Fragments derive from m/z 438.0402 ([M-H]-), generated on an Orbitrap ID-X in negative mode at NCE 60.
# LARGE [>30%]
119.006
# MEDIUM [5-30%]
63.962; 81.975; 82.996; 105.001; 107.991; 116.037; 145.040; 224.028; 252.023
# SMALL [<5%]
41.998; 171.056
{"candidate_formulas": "C14H12ClFN9O3P (+0.3 ppm), C18H15F2N3O4S2 (+0.6 ppm), C13H7F6N7O4 (+2.5 ppm), C17H12ClF2N5O5 (-4.6 ppm); 152 CHNOPSFCl formulas within 5 ppm", "formula": "C18H15F2N3O4S2", "fragments": "119.006 C3HF2N2O-; 116.037 C7H4N2-; 107.991 C5H2NS-; 82.996 C4H3S-; 63.962 O2S-", "smiles": "CC1CC(NC(=O)c2ccc(-c3noc(C(F)F)n3)cc2)c2ccsc2S1(=O)=O"}
